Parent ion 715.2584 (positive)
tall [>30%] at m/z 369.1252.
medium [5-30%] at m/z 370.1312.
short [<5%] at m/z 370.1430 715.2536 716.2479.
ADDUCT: [2M+Na]+
NEUTRAL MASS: 346.1351
FORMULA: C18H22N2O3S
INSTRUMENT: Bruker timsTOF Pro 2
COLLISION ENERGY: 20 eV
CCS: 275.9
